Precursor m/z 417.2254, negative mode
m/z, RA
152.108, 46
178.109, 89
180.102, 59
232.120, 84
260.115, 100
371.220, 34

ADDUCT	[M+HCOO]-
NEUTRAL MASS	372.2274
FORMULA	C19H28N6O2
FRAGMENTS	371.220 C19H27N6O2-, 260.115 C12H14N5O2-, 232.120 C11H14N5O-, 180.102 C10H14NO2-, 152.108 C9H14NO-
NEUTRAL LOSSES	CH2O2 (formic acid from the adduct) to 371.220
SMILES	O=C(Nc1cnc(N2CCNCC2)nc1)C1CC(=O)N(C2CCCCC2)C1
NAME	1-cyclohexyl-5-oxo-N-[2-(piperazin-1-yl)pyrimidin-5-yl]pyrrolidine-3-carboxamide
INSTRUMENT	Orbitrap ID-X
COLLISION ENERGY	NCE 60%
